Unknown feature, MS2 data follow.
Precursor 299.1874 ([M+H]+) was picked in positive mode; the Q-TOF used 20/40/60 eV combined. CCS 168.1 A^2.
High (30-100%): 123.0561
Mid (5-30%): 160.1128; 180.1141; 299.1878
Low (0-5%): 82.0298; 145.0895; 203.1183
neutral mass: 298.1794
precursor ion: C17H23N4O+
formula: C17H22N4O
groups: amide, aniline nitrogen, benzene ring, pyrazole
name: 4-(1,3-dimethyl-1H-pyrazole-4-carbonyl)-1,3-dimethyl-2,3,4,5-tetrahydro-1H-1,4-benzodiazepine
smiles: Cc1nn(C)cc1C(=O)N1Cc2ccccc2N(C)CC1C
